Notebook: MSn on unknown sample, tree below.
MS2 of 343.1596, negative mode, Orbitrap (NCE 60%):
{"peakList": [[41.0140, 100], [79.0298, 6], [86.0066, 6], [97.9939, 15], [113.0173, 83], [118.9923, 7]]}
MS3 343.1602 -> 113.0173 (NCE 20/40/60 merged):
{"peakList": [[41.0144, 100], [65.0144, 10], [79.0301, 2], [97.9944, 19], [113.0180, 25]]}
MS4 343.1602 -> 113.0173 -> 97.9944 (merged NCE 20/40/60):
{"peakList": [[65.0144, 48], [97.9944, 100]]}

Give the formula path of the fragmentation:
C18H23N4OS- -(C14H18N2O)-> C4H5N2S- -(CH3)-> C3H2N2S-
Question: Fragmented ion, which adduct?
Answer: [M-H]-
Question: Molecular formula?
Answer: C18H24N4OS
Question: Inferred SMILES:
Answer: Cc1cnc(NC(=O)NC2CCN(CCc3ccccc3)CC2)s1
